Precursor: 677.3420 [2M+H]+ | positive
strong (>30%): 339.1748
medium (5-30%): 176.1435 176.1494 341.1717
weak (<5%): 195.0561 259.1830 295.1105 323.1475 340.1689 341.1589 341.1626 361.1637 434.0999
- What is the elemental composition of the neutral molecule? C17H26N2O3S
- Which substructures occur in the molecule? amide, sulfone, primary amine, benzene ring, pyrrolidine
- Top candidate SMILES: CC1(C)CN(C(=O)C(N)CCS(C)(=O)=O)CC1c1ccccc1
- Name: 2-amino-1-(3,3-dimethyl-4-phenylpyrrolidin-1-yl)-4-methanesulfonylbutan-1-one
- Instrument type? Bruker timsTOF Pro 2
- Which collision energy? 40 eV
- CCS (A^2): 253.4
